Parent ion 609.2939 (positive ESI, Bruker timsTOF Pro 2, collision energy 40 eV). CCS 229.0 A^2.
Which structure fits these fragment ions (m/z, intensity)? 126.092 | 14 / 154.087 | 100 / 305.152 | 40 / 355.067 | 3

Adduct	[2M+H]+
Formula	C16H20N2O4
Name	3-{[2-(2-oxoazepan-1-yl)acetamido]methyl}benzoic acid
Smiles	O=C(CN1CCCCCC1=O)NCc1cccc(C(=O)O)c1
